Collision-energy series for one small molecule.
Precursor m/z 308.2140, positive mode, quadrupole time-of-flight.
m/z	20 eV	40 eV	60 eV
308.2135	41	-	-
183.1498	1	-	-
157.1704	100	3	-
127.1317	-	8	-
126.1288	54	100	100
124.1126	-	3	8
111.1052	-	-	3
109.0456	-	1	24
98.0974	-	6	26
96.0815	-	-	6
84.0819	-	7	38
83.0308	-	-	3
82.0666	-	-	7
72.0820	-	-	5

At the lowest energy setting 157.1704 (C9H21N2+) is the base peak; at the highest, 126.1288 (C8H16N+) is.
Which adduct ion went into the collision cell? [M+H]+. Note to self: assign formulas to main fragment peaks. 157.1704 C9H21N2+, 126.1288 C8H16N+, 109.0456 C7H6F+, 98.0974 C6H12N+, 84.0819 C5H10N+. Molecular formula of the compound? C17H26FN3O. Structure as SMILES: CCCN1CCC(N(C)C(=O)NCc2ccccc2F)CC1.
